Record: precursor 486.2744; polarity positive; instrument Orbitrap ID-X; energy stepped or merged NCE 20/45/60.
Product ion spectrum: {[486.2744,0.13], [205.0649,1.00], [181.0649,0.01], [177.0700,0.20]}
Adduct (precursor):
[M+H]+
Neutral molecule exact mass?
485.2678
Ion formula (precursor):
C30H36N3O3+
Fragment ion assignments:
205.0649 C15H9O+, 177.0700 C14H9+
Calculated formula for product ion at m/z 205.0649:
C15H9O+
What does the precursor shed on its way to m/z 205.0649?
C15H27N3O2
Anyone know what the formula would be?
C30H35N3O3
Index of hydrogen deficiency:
15
How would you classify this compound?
Anthracenecarboxylic acids and derivatives
Which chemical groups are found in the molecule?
amide; tertiary amine; benzene ring; piperidine; morpholine
Annotated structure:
O=C(c1c2ccccc2cc2ccccc12)N1CCC(N2CCCC(C(=O)N3CCOCC3)C2)CC1
